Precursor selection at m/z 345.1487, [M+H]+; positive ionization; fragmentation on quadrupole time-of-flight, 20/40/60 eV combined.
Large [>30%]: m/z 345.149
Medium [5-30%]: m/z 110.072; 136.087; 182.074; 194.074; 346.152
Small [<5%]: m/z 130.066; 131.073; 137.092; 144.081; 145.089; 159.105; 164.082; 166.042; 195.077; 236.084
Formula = C18H21ClN4O
Smiles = n12nc(C)nc1CCC(C(=O)N1CC(C)(C)c3ccc(Cl)cc31)C2
